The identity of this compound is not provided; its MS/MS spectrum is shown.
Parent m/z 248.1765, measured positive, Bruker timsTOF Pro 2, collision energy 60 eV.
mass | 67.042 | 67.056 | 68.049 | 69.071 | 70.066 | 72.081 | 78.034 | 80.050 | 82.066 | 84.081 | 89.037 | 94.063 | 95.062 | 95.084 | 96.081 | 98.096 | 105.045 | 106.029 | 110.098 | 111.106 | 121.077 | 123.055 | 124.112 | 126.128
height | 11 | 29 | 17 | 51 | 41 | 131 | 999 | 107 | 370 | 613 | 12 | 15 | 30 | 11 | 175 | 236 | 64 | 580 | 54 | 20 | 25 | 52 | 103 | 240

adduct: [M+H]+
neutral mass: 247.1685
precursor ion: C14H22N3O+
fragments: 106.029 C6H4NO+, 84.081 C5H10N+, 78.034 C5H4N+
diagnostic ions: 84.081 = tetrahydropyridinium (piperidine type)
formula: C14H21N3O
rdbe: 6
groups: amide, tertiary amine, pyridine, piperidine
smiles: CCCN1CCC(NC(=O)c2ccncc2)CC1
